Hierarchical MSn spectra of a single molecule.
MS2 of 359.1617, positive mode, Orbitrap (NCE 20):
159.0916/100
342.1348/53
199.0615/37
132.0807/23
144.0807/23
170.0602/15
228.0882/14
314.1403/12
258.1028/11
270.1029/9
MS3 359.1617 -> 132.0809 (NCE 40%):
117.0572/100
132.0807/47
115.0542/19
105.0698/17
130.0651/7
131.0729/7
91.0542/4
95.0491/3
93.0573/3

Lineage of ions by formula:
C20H19N6O+ -(C11H9N5O)-> C9H10N+
- Adduct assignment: [M+H]+
- Proposed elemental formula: C20H18N6O
- Any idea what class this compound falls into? Indoles and derivatives / Tryptamines and derivatives
- Name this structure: Rhosin
- Give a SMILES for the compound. n1ccnc2ccc(C=NNC(=O)C(N)Cc3c[nH]c4ccccc34)cc12
